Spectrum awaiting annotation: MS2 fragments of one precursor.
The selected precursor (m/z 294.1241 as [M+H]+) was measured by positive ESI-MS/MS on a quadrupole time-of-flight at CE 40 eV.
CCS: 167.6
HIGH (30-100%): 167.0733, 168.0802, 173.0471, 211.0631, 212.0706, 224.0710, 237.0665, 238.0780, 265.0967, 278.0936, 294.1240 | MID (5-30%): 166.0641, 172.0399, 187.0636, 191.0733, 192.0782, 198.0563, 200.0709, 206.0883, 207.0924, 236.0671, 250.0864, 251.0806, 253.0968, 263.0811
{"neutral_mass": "293.1164", "precursor_ion": "C17H16N3O2+", "fragments": "278.0936 C16H12N3O2+, 200.0709 C12H10NO2+, 198.0563 C12H8NO2+, 173.0471 C10H7NO2+, 172.0399 C10H6NO2+", "formula": "C17H15N3O2", "rdbe": "12", "groups": "carboxylic acid, benzene ring, pyridine, pyrazole", "smiles": "c1c(C(=O)O)ccc2nc(C=Cc3cn(C)nc3C)ccc12"}
